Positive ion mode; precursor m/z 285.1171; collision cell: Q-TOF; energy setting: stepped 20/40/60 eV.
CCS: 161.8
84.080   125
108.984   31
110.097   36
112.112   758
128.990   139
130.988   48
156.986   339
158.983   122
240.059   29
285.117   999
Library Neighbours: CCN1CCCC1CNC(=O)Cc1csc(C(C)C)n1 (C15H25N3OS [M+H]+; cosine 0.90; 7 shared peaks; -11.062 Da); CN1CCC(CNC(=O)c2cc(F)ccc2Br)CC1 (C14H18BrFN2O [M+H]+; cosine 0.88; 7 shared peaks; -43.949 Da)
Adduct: [M+H]+
Neutral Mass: 284.1092
Candidate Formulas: C15H16N4S (+0.9 ppm), C14H18ClFN2O (+2.3 ppm), C12H14F2N4O2 (+4.7 ppm), C9H21ClN4O2S (+8.6 ppm); 30 CHNOPSFCl formulas within 10 ppm
Formula: C14H18ClFN2O
Name: 2-chloro-N-(1-ethylpiperidin-4-yl)-4-fluorobenzamide
Smiles: CCN1CCC(NC(=O)c2ccc(F)cc2Cl)CC1
